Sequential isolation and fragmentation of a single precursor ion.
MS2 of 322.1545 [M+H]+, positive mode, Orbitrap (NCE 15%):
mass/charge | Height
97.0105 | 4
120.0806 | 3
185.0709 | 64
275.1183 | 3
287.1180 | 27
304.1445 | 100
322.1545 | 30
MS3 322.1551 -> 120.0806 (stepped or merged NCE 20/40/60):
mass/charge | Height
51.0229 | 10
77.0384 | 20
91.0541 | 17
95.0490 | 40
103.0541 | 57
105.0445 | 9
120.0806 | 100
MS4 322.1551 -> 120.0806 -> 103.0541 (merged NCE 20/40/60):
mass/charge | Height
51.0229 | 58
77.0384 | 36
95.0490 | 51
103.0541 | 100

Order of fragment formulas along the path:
C19H20N3O2+ -(C11H10N2O2)-> C8H10N+ -(H3N)-> C8H7+
1. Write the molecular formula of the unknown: C19H19N3O2
2. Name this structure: 1-phenyl-2-{[3-(2-pyrimidinyloxy)benzyl]amino}ethanol
3. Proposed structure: c1(Oc2cccc(CNCC(O)c3ccccc3)c2)ncccn1
